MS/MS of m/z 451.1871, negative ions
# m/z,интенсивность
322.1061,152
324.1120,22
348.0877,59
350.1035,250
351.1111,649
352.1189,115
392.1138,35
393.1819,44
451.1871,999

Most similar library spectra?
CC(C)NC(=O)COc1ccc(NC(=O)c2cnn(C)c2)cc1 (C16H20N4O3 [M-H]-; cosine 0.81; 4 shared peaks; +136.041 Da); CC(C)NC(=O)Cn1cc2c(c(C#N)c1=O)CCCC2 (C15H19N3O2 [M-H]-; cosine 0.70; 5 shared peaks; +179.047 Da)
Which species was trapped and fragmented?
[M-H]-
Calculate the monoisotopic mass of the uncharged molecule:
452.1961
Candidate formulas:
C13H28F4N8O3S (+0.6 ppm), C26H24N6O2 (-3.8 ppm), C18H33N2O9P (+4.4 ppm); 101 CHNOPSFCl formulas within 5 ppm
What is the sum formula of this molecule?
C26H24N6O2
Identify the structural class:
Diazanaphthalenes / Benzodiazines
What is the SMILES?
CC(C)NC(=O)COc1cccc(-c2nc(Nc3ccc4[nH]ncc4c3)c3ccccc3n2)c1
Instrument:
Orbitrap ID-X
CE:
stepped or merged NCE 20/45/60
